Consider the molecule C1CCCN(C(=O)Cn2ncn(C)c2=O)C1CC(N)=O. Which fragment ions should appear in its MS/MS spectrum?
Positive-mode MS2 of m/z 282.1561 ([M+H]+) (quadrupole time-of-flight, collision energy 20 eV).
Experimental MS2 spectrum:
Big peaks (30-100%): [223.120 [C10H15N4O2+] 265.130 [C12H17N4O3+]]
Mid-size peaks (5-30%): [84.081 [C5H10N+] 112.052 [C4H6N3O+] 140.047 [C5H6N3O2+]]
Small peaks (0-5%): [108.081 [C7H10N+]]
